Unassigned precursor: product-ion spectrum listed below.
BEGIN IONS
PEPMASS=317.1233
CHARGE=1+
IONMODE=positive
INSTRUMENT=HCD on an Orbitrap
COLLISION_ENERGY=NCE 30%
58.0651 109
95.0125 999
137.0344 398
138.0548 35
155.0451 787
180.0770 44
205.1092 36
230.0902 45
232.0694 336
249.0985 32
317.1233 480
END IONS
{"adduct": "[M+H]+", "formula": "C15H16N4O4", "smiles": "C(=O)(c1ccc(=O)n(C)n1)N1CCN(C(=O)c2ccco2)CC1"}
